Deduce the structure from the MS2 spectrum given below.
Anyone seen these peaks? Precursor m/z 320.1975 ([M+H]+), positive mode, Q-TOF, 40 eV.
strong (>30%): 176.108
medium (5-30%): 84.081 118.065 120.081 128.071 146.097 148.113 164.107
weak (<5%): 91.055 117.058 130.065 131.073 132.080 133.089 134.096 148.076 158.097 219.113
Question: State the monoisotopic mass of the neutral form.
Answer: 319.1896
Question: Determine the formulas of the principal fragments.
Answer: 176.108 C11H14NO+; 164.107 C10H14NO+; 148.113 C10H14N+; 146.097 C10H12N+; 128.071 C6H10NO2+; 120.081 C8H10N+; 118.065 C8H8N+; 84.081 C5H10N+
Question: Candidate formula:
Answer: C17H25N3O3
Question: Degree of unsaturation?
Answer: 7
Question: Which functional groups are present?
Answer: alcohol, aniline nitrogen, urea, benzene ring, piperidine, morpholine
Question: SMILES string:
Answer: O=C(NCc1ccccc1N1CCOCC1)N1CCCC(O)C1
Question: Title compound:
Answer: 3-hydroxy-N-{[2-(morpholin-4-yl)phenyl]methyl}piperidine-1-carboxamide
